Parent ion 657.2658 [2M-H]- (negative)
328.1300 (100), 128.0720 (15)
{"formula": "C17H19N3O4", "precursor_ion": "C34H37N6O8-", "fragments": "328.1300 C17H18N3O4-, 128.0720 C6H10NO2-", "groups": "carboxylic acid, amide, benzene ring, piperidine", "smiles": "O=C(O)C1CCN(C(=O)CCc2nc(-c3ccccc3)no2)CC1", "instrument": "Bruker timsTOF Pro 2", "collision_energy": "40 eV", "ccs": "255.6"}
